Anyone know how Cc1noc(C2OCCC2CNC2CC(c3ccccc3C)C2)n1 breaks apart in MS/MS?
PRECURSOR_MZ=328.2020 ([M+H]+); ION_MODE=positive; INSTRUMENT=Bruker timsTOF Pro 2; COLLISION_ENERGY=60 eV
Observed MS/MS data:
{69.0452, 0.028} [C3H5N2+]  {77.0392, 0.104} [C6H5+]  {79.0546, 0.151} [C6H7+]  {91.0546, 0.346} [C7H7+]  {103.0548, 0.142} [C8H7+]  {105.0704, 1.000} [C8H9+]  {115.0545, 0.641} [C9H7+]  {117.0699, 0.293} [C9H9+]  {127.0541, 0.114} [C10H7+]  {128.0623, 0.317} [C10H8+]  {129.0702, 0.602} [C10H9+]  {130.0776, 0.608} [C10H10+]  {143.0858, 0.063} [C11H11+]  {145.1015, 0.103} [C11H13+]
Collision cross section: 177.9
